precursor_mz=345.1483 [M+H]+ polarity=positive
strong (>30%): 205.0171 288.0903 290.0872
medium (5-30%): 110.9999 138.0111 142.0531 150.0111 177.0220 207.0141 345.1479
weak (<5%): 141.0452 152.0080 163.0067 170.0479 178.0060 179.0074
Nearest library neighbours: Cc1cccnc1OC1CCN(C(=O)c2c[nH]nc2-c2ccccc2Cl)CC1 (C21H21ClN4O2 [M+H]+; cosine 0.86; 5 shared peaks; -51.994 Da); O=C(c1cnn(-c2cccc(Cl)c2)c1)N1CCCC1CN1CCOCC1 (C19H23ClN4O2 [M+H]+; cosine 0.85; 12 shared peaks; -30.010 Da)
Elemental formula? C18H21ClN4O
Calculated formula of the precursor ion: C18H22ClN4O+
MS2 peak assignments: 288.0903 C15H15ClN3O+, 205.0171 C10H6ClN2O+, 177.0220 C9H6ClN2+, 142.0531 C9H6N2+, 110.9999 C6H4Cl+
Anyone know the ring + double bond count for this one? 10
Structure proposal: O=C(c1cnn(-c2ccc(Cl)cc2)c1)N(CC1CCCN1)C1CC1
MS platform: Bruker timsTOF Pro 2
Collision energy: stepped 20/40/60 eV
Collision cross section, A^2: 189.9
